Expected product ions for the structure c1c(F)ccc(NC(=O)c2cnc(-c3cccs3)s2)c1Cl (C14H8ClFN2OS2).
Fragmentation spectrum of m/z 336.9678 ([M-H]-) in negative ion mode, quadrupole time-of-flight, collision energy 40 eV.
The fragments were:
mz=134.005 int=6 <C7HFNO->;
mz=149.976 int=4 <C7HClNO->;
mz=165.979 int=100 <C7H4NS2->;
mz=169.980 int=17
